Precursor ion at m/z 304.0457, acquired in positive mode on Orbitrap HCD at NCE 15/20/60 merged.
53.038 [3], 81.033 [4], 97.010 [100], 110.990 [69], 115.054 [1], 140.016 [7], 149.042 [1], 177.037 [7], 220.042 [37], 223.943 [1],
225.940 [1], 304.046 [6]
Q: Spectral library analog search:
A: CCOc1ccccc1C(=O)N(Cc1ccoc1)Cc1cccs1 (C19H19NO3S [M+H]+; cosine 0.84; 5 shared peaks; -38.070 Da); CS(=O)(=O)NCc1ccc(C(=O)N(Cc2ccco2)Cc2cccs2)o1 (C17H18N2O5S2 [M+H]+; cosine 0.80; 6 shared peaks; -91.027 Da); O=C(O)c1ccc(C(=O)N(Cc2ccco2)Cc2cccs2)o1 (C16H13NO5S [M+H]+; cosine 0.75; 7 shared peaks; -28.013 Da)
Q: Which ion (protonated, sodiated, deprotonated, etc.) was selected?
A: [M+H]+
Q: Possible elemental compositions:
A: C7H15ClN3O6P (-0.9 ppm), C15H13NO2S2 (-1.1 ppm), C10H14ClN5S2 (+1.7 ppm); 28 CHNOPSFCl formulas within 5 ppm
Q: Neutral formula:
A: C15H13NO2S2
Q: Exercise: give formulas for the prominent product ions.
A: 220.042 C11H10NO2S+, 110.990 C5H3OS+, 97.010 C5H5S+
Q: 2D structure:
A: O=C(c1ccsc1)N(Cc1ccoc1)Cc1cccs1
